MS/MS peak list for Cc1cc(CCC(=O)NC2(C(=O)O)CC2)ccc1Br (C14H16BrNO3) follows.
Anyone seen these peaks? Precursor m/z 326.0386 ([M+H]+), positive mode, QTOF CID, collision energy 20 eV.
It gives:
strong (>30%): 102.0554 198.9938
medium (5-30%): 280.0334 196.9983 182.9808 310.0253 308.0285
